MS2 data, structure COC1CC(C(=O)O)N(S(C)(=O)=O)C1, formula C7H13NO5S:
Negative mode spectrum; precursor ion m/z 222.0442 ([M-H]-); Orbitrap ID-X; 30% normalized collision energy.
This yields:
[63.962, 4%]
[78.986, 17%]
[112.041, 7%]
[144.067, 100%]
